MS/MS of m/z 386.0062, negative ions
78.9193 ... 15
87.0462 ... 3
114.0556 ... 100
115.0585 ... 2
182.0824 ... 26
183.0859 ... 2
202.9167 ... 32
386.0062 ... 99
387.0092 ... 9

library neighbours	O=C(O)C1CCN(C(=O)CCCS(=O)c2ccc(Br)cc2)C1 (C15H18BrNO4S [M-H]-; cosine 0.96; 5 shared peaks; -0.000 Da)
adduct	[M-H]-
formula	C15H18BrNO4S
rdbe	7
groups	carboxylic acid; amide; benzene ring; pyrrolidine; aryl bromide
smiles	O=C(O)C1CCCN1C(=O)CCCS(=O)c1ccc(Br)cc1
instrument	Bruker timsTOF Pro 2
collision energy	20/40/60 eV combined
ccs	177.2
